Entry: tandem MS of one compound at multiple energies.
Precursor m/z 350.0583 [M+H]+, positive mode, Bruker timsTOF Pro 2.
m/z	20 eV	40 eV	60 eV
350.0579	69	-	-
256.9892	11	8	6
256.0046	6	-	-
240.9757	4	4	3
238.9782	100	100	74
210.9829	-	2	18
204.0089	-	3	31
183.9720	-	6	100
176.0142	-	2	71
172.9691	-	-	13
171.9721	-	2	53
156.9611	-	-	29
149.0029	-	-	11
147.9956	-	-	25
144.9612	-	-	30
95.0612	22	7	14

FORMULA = C15H13Cl2N5O
NAME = 1-(3,4-dichlorophenyl)-N-[2-(1H-pyrazol-4-yl)ethyl]-1H-imidazole-4-carboxamide
SMILES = O=C(NCCc1cn[nH]c1)c1cn(-c2ccc(Cl)c(Cl)c2)cn1
